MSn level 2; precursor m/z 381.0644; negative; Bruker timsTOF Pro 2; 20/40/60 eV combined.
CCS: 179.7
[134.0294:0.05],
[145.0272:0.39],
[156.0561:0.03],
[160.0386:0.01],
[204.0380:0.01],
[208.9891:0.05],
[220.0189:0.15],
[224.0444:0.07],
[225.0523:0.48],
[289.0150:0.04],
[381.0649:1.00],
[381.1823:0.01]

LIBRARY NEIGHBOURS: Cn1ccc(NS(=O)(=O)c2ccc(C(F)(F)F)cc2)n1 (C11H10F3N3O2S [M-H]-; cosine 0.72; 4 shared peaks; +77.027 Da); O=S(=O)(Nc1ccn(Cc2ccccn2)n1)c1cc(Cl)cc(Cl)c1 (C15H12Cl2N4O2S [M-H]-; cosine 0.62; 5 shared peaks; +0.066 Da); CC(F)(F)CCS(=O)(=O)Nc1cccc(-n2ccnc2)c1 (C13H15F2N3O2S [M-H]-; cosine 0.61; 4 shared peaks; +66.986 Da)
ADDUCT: [M-H]-
FORMULA: C16H13F3N4O2S
FRAGMENTS: 220.0189 C9H6N3O2S-; 208.9891 C7H4F3O2S-; 145.0272 C7H4F3-
SMILES: O=S(=O)(Nc1ccn(Cc2ccccn2)n1)c1ccccc1C(F)(F)F
